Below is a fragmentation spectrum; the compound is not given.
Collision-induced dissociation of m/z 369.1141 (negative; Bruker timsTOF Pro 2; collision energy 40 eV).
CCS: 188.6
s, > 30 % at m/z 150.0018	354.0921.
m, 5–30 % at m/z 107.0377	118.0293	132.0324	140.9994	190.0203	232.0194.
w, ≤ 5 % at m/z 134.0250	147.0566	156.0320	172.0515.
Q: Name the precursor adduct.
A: [M-H]-
Q: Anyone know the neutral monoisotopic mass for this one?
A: 370.1212
Q: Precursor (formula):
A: C17H17N6O2S-
Q: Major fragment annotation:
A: 354.0921 C16H14N6O2S-, 190.0203 C7H4N5S-, 107.0377 C4H3N4-
Q: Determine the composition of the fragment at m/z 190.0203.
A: C7H4N5S-
Q: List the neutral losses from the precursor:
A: CH3 (a methyl radical) to 354.0921
Q: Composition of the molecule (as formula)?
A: C17H18N6O2S
Q: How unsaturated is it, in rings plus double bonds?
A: 12
Q: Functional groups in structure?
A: amide; methoxy; aniline nitrogen; benzene ring; thiazole
Q: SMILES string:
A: COc1ccc(Nc2nc(C(=O)NCc3nncn3C3CC3)cs2)cc1
